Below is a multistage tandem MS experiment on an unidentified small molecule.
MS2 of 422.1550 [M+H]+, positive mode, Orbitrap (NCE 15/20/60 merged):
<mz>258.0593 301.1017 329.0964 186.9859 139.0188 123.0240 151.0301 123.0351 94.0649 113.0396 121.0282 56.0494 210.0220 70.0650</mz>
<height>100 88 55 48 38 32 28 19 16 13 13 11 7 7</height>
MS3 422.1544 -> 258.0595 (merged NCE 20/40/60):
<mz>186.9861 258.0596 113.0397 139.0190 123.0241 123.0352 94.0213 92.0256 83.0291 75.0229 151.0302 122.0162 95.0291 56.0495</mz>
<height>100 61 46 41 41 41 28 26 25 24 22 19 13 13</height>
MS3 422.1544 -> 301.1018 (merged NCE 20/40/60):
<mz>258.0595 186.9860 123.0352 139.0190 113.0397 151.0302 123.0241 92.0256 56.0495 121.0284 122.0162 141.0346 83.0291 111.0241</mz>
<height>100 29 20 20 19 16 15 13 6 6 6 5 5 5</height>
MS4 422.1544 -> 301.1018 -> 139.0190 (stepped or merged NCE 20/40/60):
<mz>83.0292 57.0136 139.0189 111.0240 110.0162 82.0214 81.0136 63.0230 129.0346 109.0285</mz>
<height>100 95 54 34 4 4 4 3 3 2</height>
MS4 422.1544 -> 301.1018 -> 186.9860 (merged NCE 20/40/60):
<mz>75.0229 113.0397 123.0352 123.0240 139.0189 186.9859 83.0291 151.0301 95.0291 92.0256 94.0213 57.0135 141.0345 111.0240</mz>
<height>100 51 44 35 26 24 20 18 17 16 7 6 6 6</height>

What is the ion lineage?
C20H25FN3O4S+ -(C9H12N2O)-> C11H13FNO3S+
C20H25FN3O4S+ -(C7H7NO)-> C13H18FN2O3S+ -(C6H14N2)-> C7H4FO3S+
{"formula": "C20H24FN3O4S", "smiles": "CCN(CC)S(=O)(=O)c1cc(C(=O)NC(C)C(=O)Nc2ccccc2)ccc1F"}
